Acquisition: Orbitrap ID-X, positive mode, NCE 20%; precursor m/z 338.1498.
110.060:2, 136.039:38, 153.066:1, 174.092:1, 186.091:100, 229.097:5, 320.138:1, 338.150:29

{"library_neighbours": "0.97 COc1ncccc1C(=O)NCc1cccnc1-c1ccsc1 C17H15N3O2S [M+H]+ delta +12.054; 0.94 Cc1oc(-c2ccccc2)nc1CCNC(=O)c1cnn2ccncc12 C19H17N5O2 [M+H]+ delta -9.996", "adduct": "[M+H]+", "candidate_formulas": "C19H19N3O3 (-0.3 ppm), C15H23F3NO2P (+2.0 ppm), C14H19F4N3O2 (+3.5 ppm); 24 CHNOPSFCl formulas within 5 ppm", "formula": "C19H19N3O3", "precursor_ion": "C19H20N3O3+", "fragments": "229.097 C13H13N2O2+, 186.091 C12H12NO+, 136.039 C7H6NO2+", "rdbe": "12", "smiles": "c1(-c2ccc(C)cc2)nc(CCNC(=O)c2ccc(=O)n(C)c2)co1"}
